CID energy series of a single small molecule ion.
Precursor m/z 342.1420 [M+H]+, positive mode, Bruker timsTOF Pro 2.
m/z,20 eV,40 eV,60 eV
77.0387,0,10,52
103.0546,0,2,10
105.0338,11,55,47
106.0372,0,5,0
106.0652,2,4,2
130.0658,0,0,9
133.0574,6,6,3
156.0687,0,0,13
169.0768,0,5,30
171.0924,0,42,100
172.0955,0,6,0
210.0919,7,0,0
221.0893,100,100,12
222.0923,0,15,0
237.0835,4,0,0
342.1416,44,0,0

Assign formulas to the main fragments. 221.0893 C12H11F2N2+; 105.0338 C7H5O+; 77.0387 C6H5+
Neutral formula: C19H17F2N3O
Translate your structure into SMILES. O=C(NC(Cc1nccn1C(F)F)c1ccccc1)c1ccccc1
So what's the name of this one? N-{2-[1-(difluoromethyl)-1H-imidazol-2-yl]-1-phenylethyl}benzamide
